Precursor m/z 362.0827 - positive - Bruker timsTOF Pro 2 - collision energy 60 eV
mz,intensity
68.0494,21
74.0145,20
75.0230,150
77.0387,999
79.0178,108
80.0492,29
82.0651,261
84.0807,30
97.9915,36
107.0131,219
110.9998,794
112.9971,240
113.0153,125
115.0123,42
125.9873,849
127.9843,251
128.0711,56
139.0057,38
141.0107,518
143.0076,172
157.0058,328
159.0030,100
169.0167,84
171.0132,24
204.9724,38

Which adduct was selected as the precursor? [M+H]+. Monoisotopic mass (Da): 361.0751. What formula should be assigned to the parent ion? C15H21ClNO5S+. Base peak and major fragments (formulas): 141.0107 C7H6ClO+, 113.0153 C6H6Cl+, 110.9998 C6H4Cl+, 107.0131 C6H3O2+, 82.0651 C5H8N+, 79.0178 C5H3O+, 77.0387 C6H5+, 75.0230 C6H3+. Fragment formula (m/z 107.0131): C6H3O2+. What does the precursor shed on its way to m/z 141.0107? C8H15NO4S. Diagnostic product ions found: 84.0807 = tetrahydropyridinium (piperidine type), 77.0387 = phenyl. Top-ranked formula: C15H20ClNO5S. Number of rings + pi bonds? 6. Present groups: ester; methoxy; sulfonamide; benzene ring; piperidine; aryl chloride. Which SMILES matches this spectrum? c1cc(S(=O)(=O)N2CCC(C(=O)OCC)CC2)cc(OC)c1Cl. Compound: ethyl 1-(4-chloro-3-methoxybenzenesulfonyl)piperidine-4-carboxylate.
